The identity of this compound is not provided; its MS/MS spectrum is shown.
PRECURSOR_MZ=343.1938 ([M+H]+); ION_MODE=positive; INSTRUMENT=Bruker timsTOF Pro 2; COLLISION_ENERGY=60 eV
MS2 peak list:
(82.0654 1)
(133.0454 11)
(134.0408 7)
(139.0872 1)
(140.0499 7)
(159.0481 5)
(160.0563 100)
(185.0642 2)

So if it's [M+H]+, the molecule itself is 343.1938 - 1.0073 = 342.1865 Da.
formula_candidates=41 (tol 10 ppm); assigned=C19H23FN4O; error=+2.7 ppm; rdbe=10
Main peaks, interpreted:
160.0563 C10H7FN+, loss of C9H17N3O
159.0481 C10H6FN+, loss of C9H18N3O
140.0499 C10H6N+, loss of C9H18FN3O
Substructure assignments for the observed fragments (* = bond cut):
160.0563 *Cc1ccc(F)c2cccnc12
159.0481 *Cc1ccc(F)c2cccnc12
140.0499 *Cc1ccc(*)c2cccnc12
We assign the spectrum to 1-{1-[(5-fluoroquinolin-8-yl)methyl]piperidin-4-yl}-3-methylimidazolidin-2-one, formula C19H23FN4O, SMILES CN1CCN(C2CCN(Cc3ccc(F)c4cccnc34)CC2)C1=O.
